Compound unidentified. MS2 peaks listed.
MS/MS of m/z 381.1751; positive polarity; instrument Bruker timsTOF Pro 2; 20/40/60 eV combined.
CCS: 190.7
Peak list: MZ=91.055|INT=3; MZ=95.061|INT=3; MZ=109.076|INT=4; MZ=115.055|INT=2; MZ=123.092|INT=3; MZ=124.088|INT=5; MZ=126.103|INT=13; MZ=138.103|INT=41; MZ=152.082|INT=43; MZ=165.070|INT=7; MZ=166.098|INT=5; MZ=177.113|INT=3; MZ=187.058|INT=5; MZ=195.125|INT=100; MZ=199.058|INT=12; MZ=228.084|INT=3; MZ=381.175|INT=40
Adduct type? [M+H]+. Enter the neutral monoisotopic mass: 380.1671. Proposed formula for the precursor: C21H25N4OS+. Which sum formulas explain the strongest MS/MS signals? 195.125 C9H15N4O+, 152.082 C7H10N3O+, 138.103 C7H12N3+. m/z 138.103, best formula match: C7H12N3+. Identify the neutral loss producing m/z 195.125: C12H10S. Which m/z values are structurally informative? 91.055 = benzyl/tropylium. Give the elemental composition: C21H24N4OS. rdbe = 12. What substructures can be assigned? amide, tertiary amine, benzene ring, thiophene, pyrazole. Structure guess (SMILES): Cc1nn(C)c(C)c1NC(=O)CN1CCc2sccc2C1c1ccccc1.
